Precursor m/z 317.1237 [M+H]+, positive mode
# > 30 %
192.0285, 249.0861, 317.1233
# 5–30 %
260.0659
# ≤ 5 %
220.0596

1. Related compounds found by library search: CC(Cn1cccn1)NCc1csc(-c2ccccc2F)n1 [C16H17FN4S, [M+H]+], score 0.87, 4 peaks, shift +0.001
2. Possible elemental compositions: C11H20F3N2O3P (+0.2 ppm), C15H24O3S2 (-0.8 ppm), C16H17FN4S (+2.0 ppm), C15H19ClF2N2O (+3.2 ppm); 52 CHNOPSFCl formulas within 10 ppm
3. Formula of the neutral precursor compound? C16H17FN4S
4. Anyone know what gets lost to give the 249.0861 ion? C3H4N2
5. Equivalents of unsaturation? 10
6. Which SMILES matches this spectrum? CC(Cn1cccn1)NCc1csc(-c2ccc(F)cc2)n1
7. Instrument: Bruker timsTOF Pro 2
8. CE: 20 eV
9. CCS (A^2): 174.9
